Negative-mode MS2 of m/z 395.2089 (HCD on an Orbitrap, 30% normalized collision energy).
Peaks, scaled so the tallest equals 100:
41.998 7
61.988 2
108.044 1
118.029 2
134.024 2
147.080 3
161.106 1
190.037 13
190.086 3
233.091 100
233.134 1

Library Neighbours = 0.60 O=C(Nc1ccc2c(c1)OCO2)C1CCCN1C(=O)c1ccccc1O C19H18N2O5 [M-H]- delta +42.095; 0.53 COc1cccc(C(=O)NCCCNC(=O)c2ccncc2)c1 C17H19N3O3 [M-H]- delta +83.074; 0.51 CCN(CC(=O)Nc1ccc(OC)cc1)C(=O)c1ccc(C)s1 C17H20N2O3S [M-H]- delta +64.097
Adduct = [M-H]-
Neutral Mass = 396.2161
Formula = C22H28N4O3
Precursor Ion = C22H27N4O3-
Diagnostic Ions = 41.998 = cyanate
Smiles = CC(C)C(NC(=O)N1CCN(c2ccccc2)CC1)C(=O)Nc1ccc(O)cc1
